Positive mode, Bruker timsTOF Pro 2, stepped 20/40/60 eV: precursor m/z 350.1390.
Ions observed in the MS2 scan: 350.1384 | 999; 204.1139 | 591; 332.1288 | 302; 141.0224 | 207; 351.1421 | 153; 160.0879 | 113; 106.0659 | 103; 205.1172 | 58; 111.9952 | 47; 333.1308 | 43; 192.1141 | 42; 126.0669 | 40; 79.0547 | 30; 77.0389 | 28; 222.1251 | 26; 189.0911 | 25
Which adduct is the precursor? [M+H]+
Give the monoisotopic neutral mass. 349.1306
Assigned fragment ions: 332.1288 C16H19ClN5O+, 204.1139 C11H14N3O+, 141.0224 C6H6ClN2+, 126.0669 C5H8N3O+, 111.9952 C5H3ClN+
Peak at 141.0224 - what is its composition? C6H6ClN2+
Loss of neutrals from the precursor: H2O (water) to 332.1288
Top-ranked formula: C16H20ClN5O2
Functional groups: alcohol; aniline nitrogen; pyridine; aryl chloride
Identify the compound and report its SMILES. OC1CC(c2nnc3n2CCOC3)CC1CNc1ccc(Cl)cn1
